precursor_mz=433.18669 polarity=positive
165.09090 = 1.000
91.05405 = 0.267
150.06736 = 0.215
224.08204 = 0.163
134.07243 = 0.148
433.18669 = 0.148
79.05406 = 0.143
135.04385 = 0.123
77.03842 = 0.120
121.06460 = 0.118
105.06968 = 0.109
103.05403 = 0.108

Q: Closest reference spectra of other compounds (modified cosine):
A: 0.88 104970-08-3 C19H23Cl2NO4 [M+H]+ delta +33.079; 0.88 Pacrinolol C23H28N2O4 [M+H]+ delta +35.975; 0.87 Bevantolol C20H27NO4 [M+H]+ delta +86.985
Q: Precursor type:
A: [M+H]+
Q: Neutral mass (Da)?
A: 432.1798
Q: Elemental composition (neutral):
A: C24H24N4O4
Q: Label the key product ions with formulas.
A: 224.08204 C13H10N3O+; 165.09090 C10H13O2+; 150.06736 C9H10O2+; 134.07243 C9H10O+; 91.05405 C7H7+
Q: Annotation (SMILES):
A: COc1ccc(C(C)NC(=O)Cn2c(=O)n(-c3ccccc3)c3ncccc32)cc1OC
Q: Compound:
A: N-[1-(3,4-DIMETHOXYPHENYL)ETHYL]-2-{2-OXO-3-PHENYL-1H,2H,3H-IMIDAZO[4,5-B]PYRIDIN-1-YL}ACETAMIDE
Q: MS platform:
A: Orbitrap ID-X, MSn scans merged into one pseudo-MS2
Q: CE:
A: merged NCE 20/30/40/60
